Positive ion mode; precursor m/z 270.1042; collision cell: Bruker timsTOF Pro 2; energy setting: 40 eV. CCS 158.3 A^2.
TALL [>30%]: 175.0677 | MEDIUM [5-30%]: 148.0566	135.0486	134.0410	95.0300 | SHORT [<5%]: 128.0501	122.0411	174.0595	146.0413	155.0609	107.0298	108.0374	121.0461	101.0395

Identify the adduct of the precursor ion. [M+H]+
Formula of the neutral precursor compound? C15H12FN3O
Best-matching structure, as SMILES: O=c1ccccn1Cc1ccn(-c2cccc(F)c2)n1
